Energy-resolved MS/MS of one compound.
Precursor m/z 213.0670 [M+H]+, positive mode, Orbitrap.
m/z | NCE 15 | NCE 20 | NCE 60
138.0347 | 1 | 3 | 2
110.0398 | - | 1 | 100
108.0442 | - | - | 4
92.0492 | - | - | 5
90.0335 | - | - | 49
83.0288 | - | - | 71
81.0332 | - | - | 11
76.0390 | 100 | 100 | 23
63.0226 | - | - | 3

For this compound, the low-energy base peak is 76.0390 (C2H6NO2+) and the high-energy base peak is 110.0398 (C6H5FN+).
fragments: 110.0398 C6H5FN+; 90.0335 C6H4N+; 76.0390 C2H6NO2+
formula: C9H9FN2O3
smiles: O=C(O)CNC(=O)Nc1ccccc1F
